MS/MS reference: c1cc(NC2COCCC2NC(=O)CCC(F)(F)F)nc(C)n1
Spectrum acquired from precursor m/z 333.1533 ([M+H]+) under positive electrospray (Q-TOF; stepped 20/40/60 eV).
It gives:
high, above 30% of base peak at m/z 333.154 [C14H20F3N4O2+].
mid, 5-30% at m/z 110.072, 192.114, 122.072, 83.049 [C5H7O+], 164.083, 136.088, 100.076 [C5H10NO+], 162.104.
low, below 5% at m/z 315.143 [C14H18F3N4O+], 209.140 [C10H17N4O+], 174.103, 95.061 [C5H7N2+], 93.045, 109.077, 69.045.
